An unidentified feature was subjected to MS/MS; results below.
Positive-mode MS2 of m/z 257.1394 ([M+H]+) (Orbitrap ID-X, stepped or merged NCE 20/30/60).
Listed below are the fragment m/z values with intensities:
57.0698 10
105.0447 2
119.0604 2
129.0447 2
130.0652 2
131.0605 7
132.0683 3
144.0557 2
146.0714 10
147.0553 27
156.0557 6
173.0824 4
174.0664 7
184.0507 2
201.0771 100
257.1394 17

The [M+H]+ assignment implies a neutral mass of 257.1394 - 1.0073 = 256.1321 Da.
Even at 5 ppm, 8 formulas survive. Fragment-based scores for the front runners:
C10H21FO6 -0.4 ppm, 59%
C14H24S2 +0.7 ppm, 59%
C14H16N4O -1.1 ppm, 100%
C6H18ClFN8 -2.2 ppm, 65%
Formula C14H16N4O matches the most product ion signal (-1.1 ppm, 9 rings plus double bonds).
Peak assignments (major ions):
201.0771 C10H9N4O+, loss of butene (C4H8)
173.0824 C9H9N4+, loss of C5H8O
57.0698 C4H9+, loss of C10H8N4O; butyl cation
Substructure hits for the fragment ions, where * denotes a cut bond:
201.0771 *n1cc(-c2cccc3[nH]c(=O)[nH]c23)cn1
57.0698 *C(C)(C)C
Final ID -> CC(C)(C)n1cc(-c2cccc3[nH]c(=O)[nH]c23)cn1 | C14H16N4O
